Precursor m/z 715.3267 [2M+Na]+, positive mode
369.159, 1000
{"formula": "C22H22N2O2", "rdbe": "13", "instrument": "Bruker timsTOF Pro 2", "collision_energy": "20/40/60 eV combined", "ccs": "264.3"}
